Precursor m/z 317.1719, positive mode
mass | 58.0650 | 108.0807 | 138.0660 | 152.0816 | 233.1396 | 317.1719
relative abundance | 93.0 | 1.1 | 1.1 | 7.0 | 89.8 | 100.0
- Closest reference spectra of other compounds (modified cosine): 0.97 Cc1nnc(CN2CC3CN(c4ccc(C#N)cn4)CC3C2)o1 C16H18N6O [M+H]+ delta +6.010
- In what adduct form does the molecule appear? [M+H]+
- Write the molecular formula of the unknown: C15H20N6O2
- Which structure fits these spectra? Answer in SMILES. COc1ccnc(N2CC3CN(Cc4nc(C)no4)CC3C2)n1
- Instrument: Orbitrap ID-X
- Collision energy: 20% (normalized)
